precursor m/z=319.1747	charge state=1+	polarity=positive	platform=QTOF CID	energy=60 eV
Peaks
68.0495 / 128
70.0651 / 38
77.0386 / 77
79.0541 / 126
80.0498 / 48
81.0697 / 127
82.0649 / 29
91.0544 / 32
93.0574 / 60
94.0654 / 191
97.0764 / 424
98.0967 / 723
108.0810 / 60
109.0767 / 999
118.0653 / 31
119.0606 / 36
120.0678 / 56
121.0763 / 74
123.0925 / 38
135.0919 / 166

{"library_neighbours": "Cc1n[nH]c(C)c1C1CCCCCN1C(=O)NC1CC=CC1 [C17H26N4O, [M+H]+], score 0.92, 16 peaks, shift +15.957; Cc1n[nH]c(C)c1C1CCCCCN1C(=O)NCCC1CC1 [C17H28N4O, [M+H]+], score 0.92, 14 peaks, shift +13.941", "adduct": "[M+H]+", "formula": "C14H21F3N4O", "fragments": "135.0919 C8H11N2+, 98.0967 C6H12N+, 97.0764 C5H9N2+, 94.0654 C6H8N+, 81.0697 C6H9+, 79.0541 C6H7+, 77.0386 C6H5+, 68.0495 C4H6N+", "smiles": "Cc1[nH]nc(C)c1C1CCCCCN1C(=O)NCC(F)(F)F", "name": "2-(3,5-dimethyl-1H-pyrazol-4-yl)-N-(2,2,2-trifluoroethyl)azepane-1-carboxamide"}
